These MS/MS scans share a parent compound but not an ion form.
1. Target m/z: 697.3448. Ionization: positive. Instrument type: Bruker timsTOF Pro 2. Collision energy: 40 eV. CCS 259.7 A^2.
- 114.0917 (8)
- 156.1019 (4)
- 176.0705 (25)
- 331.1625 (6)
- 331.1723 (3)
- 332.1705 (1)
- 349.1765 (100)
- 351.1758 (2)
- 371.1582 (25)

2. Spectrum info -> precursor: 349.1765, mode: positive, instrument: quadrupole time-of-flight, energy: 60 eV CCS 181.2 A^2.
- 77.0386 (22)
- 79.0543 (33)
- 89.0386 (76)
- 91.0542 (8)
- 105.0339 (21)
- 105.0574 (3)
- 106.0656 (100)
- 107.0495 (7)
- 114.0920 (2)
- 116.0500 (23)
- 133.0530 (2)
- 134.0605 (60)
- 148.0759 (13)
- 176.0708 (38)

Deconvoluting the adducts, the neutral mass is 348.1688 from 697.3448 as [2M+H]+; 348.1692 from 349.1765 as [M+H]+.
1. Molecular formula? C18H24N2O5
2. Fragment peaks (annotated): from the [M+H]+ precursor, 176.0708 C10H10NO2+, 134.0605 C8H8NO+, 106.0656 C7H8N+, 89.0386 C7H5+, 79.0543 C6H7+
3. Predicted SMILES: CC(=O)NCc1ccc(C(=O)N(CCC(=O)O)CC2CCCO2)cc1
